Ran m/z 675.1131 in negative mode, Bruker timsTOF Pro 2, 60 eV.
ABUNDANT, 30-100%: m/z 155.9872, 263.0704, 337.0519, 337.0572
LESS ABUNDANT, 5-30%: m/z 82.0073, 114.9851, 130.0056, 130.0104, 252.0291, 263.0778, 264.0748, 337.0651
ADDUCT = [2M-H]-
FORMULA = C14H15ClN4O2S
SMILES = O=C(CSc1n[nH]c(=O)[nH]1)NC1CC(c2cccc(Cl)c2)C1
NAME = N-[3-(3-chlorophenyl)cyclobutyl]-2-[(5-oxo-4,5-dihydro-1H-1,2,4-triazol-3-yl)sulfanyl]acetamide
